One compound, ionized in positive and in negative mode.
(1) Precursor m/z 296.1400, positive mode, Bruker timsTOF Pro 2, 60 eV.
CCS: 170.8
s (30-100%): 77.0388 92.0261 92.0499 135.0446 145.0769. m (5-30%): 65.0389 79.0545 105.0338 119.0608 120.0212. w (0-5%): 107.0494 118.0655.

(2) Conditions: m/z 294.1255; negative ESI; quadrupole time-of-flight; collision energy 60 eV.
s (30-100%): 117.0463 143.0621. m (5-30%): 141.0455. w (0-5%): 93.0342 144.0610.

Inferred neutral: 295.1327 from 296.1400 as [M+H]+, 295.1328 from 294.1255 as [M-H]-
1. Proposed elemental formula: C17H17N3O2
2. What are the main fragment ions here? from the [M-H]- precursor, 143.0621 C9H7N2-, 141.0455 C9H5N2-, 117.0463 C7H5N2-
3. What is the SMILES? COc1ccccc1C(=O)NC(C)c1nc2ccccc2[nH]1
